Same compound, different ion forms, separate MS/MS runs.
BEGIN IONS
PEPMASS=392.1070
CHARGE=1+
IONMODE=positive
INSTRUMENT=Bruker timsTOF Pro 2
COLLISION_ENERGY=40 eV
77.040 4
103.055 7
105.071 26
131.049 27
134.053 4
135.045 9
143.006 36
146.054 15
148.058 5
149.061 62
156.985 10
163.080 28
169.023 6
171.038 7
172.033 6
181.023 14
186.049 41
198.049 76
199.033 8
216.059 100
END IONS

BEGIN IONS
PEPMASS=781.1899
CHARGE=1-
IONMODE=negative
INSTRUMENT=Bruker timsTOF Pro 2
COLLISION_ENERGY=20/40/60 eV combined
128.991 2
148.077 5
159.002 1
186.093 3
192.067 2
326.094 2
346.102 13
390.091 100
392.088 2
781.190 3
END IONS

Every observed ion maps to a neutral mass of 391.0997 from 392.1070 as [M+H]+; 391.0986 from 781.1899 as [2M-H]-.
{"formula": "C20H19ClFNO4", "fragments": "from the [M+H]+ precursor, 216.059 C10H12ClFNO+, 198.049 C10H10ClFN+, 186.049 C9H10ClFN+, 163.080 C10H10FN+, 143.006 C7H5ClF+", "smiles": "O=C(CCc1ccc(C(=O)O)cc1)NC1CCOC1c1ccc(Cl)c(F)c1", "name": "4-(2-{[2-(4-chloro-3-fluorophenyl)oxolan-3-yl]carbamoyl}ethyl)benzoic acid"}
